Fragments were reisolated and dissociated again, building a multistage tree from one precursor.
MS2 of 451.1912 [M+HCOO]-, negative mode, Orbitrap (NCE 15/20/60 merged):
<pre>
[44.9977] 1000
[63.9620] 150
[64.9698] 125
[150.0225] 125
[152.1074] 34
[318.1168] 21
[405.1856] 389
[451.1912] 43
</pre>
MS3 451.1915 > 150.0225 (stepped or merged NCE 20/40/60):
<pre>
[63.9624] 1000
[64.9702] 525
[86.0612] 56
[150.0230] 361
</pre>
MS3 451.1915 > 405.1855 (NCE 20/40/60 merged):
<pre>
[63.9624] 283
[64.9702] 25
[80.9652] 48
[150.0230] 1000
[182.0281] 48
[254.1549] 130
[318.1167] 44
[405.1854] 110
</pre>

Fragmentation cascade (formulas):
C22H31N2O6S- -(C18H23NO3)-> C4H8NO3S-
C22H31N2O6S- -(CH2O2)-> C21H29N2O4S-
What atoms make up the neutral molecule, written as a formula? C21H30N2O4S. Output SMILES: C12CCC(C1)CC2CC(=O)NCc1ccccc1CS(=O)(=O)N1CCOCC1.
